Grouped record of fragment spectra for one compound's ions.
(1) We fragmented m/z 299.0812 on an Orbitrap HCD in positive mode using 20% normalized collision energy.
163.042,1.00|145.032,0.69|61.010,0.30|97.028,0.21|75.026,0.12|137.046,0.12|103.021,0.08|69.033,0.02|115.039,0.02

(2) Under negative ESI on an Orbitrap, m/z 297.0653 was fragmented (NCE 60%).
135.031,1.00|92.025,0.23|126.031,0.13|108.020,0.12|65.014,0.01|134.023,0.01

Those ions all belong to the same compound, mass 298.0739 from 299.0812 as [M+H]+; 298.0726 from 297.0653 as [M-H]-.
Which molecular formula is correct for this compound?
C11H14N4O4S
Write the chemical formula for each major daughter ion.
from the [M+H]+ precursor, 163.042 C6H11O3S+, 145.032 C6H9O2S+, 97.028 C5H5O2+, 75.026 C3H7S+, 61.010 C2H5S+
Compound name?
5'-Methylthioinosine
Output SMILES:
CSCC1OC(n2cnc3c(=O)nc[nH]c32)C(O)C1O
